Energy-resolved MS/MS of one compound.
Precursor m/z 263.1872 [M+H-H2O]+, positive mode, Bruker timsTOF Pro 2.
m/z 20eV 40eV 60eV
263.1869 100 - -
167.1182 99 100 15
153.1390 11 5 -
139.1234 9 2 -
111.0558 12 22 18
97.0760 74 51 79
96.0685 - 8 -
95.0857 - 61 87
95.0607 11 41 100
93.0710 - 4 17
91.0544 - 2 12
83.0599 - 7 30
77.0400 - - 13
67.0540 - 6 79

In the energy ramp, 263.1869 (C14H23N4O+) starts as the base peak and 95.0607 (C5H7N2+) ends as it.
Fragments	167.1182 C9H15N2O+; 153.1390 C9H17N2+; 111.0558 C5H7N2O+; 97.0760 C5H9N2+; 95.0857 C7H11+; 95.0607 C5H7N2+; 93.0710 C7H9+; 91.0544 C7H7+
Formula	C14H24N4O2
Smiles	Cn1ccnc1COCC(=O)NC(CN)C1CCCC1
